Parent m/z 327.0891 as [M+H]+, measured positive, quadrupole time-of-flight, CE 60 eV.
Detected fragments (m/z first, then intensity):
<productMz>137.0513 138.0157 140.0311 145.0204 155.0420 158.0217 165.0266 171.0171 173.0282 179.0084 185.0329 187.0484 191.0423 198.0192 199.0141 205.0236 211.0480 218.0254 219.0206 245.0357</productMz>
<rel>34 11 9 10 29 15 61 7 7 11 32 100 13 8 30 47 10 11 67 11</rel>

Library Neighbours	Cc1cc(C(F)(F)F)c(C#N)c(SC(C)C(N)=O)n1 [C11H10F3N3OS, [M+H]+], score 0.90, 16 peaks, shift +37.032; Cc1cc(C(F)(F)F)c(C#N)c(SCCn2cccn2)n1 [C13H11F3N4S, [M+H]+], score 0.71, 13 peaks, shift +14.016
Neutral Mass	326.0813
Formula	C14H13F3N4S
Fragments	219.0206 C8H6F3N2S+; 205.0236 C10H6FN2S+; 199.0141 C8H5F2N2S+; 187.0484 C8H6F3N2+; 185.0329 C8H4F3N2+; 165.0266 C8H3F2N2+; 158.0217 C7H3F3N+; 138.0157 C7H2F2N+
Groups	nitrile; thioether; pyridine; imidazole; trifluoromethyl
Smiles	C(CSc1nc(C)cc(C(F)(F)F)c1C#N)n1ccnc1C
Name	6-methyl-2-{[2-(2-methyl-1H-imidazol-1-yl)ethyl]sulfanyl}-4-(trifluoromethyl)pyridine-3-carbonitrile
